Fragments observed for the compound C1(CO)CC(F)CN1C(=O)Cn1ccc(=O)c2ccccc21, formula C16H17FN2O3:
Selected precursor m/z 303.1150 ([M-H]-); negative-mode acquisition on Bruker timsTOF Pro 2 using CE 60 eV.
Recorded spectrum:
ion at 102.035, 4 | ion at 144.046, 100 | ion at 157.052, 5 | ion at 157.055, 5 | ion at 158.060, 14 | ion at 184.039, 4 | ion at 184.042, 3
CCS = 172.1
